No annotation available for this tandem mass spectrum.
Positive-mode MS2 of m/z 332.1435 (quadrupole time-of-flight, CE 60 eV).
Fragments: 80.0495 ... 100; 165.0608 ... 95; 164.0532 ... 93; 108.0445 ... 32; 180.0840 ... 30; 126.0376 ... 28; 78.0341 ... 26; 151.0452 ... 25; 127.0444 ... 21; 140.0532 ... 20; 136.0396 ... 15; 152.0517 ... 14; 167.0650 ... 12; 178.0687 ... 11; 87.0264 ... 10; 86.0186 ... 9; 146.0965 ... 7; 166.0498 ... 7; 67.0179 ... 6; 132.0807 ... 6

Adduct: [M+H]+
Formula: C17H21N3O2S
Smiles: Cn1ccc(C(=O)N2CCCC(c3nc(C)c(C)s3)C2)cc1=O
